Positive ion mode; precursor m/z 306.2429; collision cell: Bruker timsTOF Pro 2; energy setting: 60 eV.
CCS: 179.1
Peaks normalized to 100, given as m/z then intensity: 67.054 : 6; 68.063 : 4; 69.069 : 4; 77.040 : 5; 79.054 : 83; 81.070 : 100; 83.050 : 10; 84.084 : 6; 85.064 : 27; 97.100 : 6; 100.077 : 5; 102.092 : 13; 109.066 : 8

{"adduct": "[M+H-H2O]+", "neutral_mass": "323.2460", "precursor_ion": "C19H32NO2+", "fragments": "102.092 C5H12NO+, 85.064 C5H9O+, 83.050 C5H7O+, 81.070 C6H9+, 79.054 C6H7+", "formula": "C19H33NO3", "rdbe": "4", "groups": "amide; alcohol", "smiles": "CC1CCC(N(CC2CCCO2)C(=O)CC2(O)CCCC2)CC1"}
